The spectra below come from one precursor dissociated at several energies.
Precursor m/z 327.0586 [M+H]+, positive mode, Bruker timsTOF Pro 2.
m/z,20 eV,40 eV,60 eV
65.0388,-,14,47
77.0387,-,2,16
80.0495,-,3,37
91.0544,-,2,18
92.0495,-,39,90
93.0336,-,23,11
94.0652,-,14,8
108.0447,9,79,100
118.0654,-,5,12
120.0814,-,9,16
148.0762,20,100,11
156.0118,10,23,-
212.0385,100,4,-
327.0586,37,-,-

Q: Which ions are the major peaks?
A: 212.0385 C9H10NO3S+; 156.0118 C6H6NO2S+; 148.0762 C9H10NO+; 120.0814 C8H10N+; 118.0654 C8H8N+; 94.0652 C6H8N+; 92.0495 C6H6N+; 77.0387 C6H5+
Q: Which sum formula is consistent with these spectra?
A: C12H14N4O3S2
Q: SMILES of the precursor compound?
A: CCC(=O)Nc1ccc(S(=O)(=O)Nc2nnc(C)s2)cc1
Q: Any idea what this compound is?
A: N-{4-[(5-methyl-1,3,4-thiadiazol-2-yl)sulfamoyl]phenyl}propanamide
